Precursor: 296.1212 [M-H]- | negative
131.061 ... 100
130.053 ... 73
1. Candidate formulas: C9H18ClF2N7 (+1.5 ppm), C17H16FN3O (+2.5 ppm), C9H15N9O3 (-4.4 ppm), C10H13F2N9 (+7.7 ppm), C11H21ClFN3O3 (+9.9 ppm); 26 CHNOPSFCl formulas within 10 ppm
2. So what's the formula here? C17H16FN3O
3. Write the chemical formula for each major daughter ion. 131.061 C8H7N2-, 130.053 C8H6N2-
4. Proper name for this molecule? N-[2-(1H-1,3-benzodiazol-2-yl)ethyl]-5-fluoro-2-methylbenzamide
5. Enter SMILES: Cc1ccc(F)cc1C(=O)NCCc1nc2ccccc2[nH]1
6. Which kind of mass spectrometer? Bruker timsTOF Pro 2
7. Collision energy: 60 eV
